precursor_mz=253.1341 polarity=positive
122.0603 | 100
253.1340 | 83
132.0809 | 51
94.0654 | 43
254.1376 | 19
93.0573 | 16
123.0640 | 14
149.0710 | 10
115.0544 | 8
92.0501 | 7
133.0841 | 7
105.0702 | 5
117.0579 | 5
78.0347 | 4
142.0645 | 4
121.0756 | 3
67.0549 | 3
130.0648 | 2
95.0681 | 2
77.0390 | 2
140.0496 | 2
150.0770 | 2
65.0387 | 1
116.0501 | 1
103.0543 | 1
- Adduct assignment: [M+H]+
- What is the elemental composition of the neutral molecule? C16H16N2O
- What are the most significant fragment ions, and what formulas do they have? 132.0809 C9H10N+, 122.0603 C7H8NO+, 94.0654 C6H8N+
- Identify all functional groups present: amide; benzene ring; pyridine
- Structure, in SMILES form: Cc1ccc(C(=O)N2CCc3ccccc3C2)cn1
- MS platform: Bruker timsTOF Pro 2
- Energy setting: stepped 20/40/60 eV
- CCS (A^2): 163.3
